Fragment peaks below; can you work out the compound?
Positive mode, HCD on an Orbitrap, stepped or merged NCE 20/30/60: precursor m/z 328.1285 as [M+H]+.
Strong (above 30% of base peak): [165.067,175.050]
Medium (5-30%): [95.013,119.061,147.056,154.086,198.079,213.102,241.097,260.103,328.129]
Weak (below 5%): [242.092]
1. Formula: C17H17N3O4
2. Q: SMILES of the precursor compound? Cn1c(=O)[nH]c2ccc(C(=O)N3CCOC(c4ccco4)C3)cc21
3. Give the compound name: 6-[2-(furan-2-yl)morpholine-4-carbonyl]-1-methyl-2,3-dihydro-1H-1,3-benzodiazol-2-one
